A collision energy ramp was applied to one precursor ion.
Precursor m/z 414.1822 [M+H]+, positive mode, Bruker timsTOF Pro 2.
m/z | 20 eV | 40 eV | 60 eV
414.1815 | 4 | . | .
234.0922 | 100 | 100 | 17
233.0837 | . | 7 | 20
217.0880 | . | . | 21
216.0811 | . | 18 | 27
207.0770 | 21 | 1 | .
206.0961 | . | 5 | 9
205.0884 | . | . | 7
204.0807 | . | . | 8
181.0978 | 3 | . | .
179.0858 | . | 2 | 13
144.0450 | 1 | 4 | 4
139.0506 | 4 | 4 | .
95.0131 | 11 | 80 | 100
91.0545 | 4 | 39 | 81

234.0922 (C16H12NO+) rules the low-energy spectrum, and 95.0131 (C5H3O2+) rules the high-energy one.
FORMULA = C25H23N3O3
SMILES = c12ccccc1n(Cc1ccccc1)c(C(=O)N1CCN(C(=O)c3ccco3)CC1)c2
